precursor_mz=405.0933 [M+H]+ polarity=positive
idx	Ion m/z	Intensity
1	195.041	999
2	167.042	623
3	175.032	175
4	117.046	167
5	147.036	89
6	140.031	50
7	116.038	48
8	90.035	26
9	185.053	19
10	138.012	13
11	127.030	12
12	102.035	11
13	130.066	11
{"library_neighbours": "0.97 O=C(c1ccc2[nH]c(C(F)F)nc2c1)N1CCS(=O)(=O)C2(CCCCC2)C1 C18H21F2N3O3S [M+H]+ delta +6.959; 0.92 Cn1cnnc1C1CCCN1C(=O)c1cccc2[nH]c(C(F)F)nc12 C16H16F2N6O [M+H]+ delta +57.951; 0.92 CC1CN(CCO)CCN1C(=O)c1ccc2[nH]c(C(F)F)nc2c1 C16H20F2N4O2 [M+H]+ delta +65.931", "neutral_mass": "404.0852", "formula": "C19H15ClF2N4O2", "fragments": "167.042 C8H5F2N2+", "smiles": "O=C(NC1CCN(c2cccc(Cl)c2)C1=O)c1ccc2[nH]c(C(F)F)nc2c1", "name": "N-[1-(3-chlorophenyl)-2-oxopyrrolidin-3-yl]-2-(difluoromethyl)-1H-1,3-benzodiazole-5-carboxamide", "instrument": "Bruker timsTOF Pro 2", "collision_energy": "60 eV", "ccs": "201.2"}
